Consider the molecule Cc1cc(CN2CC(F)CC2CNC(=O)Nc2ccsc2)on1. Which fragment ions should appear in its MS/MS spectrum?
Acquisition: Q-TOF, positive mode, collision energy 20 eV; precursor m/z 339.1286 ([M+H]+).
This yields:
m/z (Th)  RelativeIntensity
96.0455  3
157.0783  2
197.1093  16
199.0887  3
214.1360  19
240.1151  100
339.1290  22
CCS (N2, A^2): 177.3
